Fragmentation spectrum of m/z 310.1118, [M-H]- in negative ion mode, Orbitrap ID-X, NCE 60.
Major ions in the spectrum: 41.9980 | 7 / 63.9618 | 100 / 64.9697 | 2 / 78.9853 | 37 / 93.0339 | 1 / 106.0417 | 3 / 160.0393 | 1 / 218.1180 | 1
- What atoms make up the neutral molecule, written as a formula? C15H21NO4S
- Assign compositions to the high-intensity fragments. 106.0417 C7H6O-; 78.9853 CH3O2S-; 63.9618 O2S-; 41.9980 CNO-
- Marker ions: 41.9980 = cyanate
- DBE: 6
- SMILES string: CCCCOc1ccc(C(=O)NC2CCS(=O)(=O)C2)cc1
